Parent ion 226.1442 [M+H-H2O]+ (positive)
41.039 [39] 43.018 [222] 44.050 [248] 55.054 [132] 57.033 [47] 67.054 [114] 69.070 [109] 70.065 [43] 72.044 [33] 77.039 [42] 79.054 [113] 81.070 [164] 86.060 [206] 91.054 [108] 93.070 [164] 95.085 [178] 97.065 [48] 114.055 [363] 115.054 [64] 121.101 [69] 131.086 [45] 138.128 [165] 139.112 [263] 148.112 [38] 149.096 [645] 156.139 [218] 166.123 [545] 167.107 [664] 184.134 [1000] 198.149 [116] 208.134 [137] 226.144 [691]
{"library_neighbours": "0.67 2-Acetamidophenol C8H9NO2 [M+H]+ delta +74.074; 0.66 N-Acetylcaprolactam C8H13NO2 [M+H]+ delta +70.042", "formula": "C12H21NO4", "fragments": "184.134 C10H18NO2+, 167.107 C10H15O2+, 166.123 C10H16NO+, 149.096 C10H13O+, 114.055 C5H8NO2+", "smiles": "CC(=O)NC(C)C(=O)CCCCC(C)C(=O)O", "instrument": "Orbitrap ID-X, MSn scans merged into one pseudo-MS2", "collision_energy": "NCE 15/20/40/60 merged"}
